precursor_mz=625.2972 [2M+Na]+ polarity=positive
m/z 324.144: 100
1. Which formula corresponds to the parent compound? C15H19N5O2
2. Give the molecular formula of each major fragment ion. 324.144 C15H19N5NaO2+
3. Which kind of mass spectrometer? Bruker timsTOF Pro 2
4. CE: 20/40/60 eV combined
5. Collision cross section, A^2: 248.6
